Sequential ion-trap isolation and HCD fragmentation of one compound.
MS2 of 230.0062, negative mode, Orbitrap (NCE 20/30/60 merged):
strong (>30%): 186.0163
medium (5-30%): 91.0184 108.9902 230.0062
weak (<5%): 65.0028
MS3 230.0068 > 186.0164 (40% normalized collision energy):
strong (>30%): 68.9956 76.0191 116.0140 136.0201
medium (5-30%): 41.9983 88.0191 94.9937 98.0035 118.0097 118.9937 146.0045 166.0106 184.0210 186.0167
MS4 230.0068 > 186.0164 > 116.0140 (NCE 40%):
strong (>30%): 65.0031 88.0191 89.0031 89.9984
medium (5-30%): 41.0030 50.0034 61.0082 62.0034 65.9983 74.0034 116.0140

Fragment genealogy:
C9H3F3NO3- -(CO2)-> C8H3F3NO- -(CHF3)-> C7H2NO-
{"adduct": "[M-H]-", "formula": "C9H4F3NO3", "smiles": "O=C(O)c1ccc2nc(C(F)(F)F)oc2c1"}
